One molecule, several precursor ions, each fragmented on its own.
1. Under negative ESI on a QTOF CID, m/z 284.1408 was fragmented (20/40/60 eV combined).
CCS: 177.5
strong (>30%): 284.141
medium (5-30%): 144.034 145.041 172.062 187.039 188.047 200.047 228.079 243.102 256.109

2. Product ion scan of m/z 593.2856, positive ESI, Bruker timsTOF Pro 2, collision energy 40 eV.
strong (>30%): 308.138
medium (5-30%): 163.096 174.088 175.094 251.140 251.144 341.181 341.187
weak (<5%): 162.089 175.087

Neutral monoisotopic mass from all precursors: 285.1481 from 284.1408 as [M-H]-; 285.1482 from 593.2856 as [2M+Na]+.
{"formula": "C16H19N3O2", "fragments": "from the [2M+Na]+ precursor, 308.138 C16H19N3NaO2+, 175.087 C10H11N2O+", "smiles": "C=C(C)CCNC(=O)c1ccc2[nH]c(=O)n(C3CC3)c2c1"}
